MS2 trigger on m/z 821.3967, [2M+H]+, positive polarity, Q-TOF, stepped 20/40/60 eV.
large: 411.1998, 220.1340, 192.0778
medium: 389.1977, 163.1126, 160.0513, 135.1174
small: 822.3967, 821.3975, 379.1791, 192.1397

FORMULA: C22H26N4O4
SMILES: COC(=O)c1n[nH]c2ccc(NC(=O)CNC(=O)C34CC5CC(CC(C5)C3)C4)cc12
